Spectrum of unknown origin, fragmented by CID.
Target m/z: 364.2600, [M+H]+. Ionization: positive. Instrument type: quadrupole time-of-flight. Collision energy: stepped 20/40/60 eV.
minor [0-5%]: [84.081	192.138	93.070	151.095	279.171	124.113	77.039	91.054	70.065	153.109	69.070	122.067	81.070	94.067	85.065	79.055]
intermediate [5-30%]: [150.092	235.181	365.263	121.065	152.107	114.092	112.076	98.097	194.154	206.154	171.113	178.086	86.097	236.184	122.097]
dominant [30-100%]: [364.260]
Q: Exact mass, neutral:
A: 363.2522
Q: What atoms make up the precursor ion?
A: C20H34N3O3+
Q: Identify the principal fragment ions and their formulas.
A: 235.181 C14H23N2O+; 152.107 C9H14NO+; 150.092 C9H12NO+; 121.065 C8H9O+; 114.092 C6H12NO+
Q: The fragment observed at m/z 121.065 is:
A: C8H9O+
Q: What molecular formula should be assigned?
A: C20H33N3O3
Q: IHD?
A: 6
Q: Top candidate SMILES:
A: O=C(CN1CCC2(CC1)CC2C(=O)N1CCCCC1)NCC1CCCO1
